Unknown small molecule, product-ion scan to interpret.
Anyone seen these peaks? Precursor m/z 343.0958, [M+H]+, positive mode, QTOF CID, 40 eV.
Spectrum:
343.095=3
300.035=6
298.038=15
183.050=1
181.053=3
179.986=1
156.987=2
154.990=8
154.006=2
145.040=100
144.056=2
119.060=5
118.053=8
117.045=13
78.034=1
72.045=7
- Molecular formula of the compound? C17H15ClN4O2
- What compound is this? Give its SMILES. c1(NC(=O)c2ccc3nccn3c2)ccc(C(=O)N(C)C)c(Cl)c1
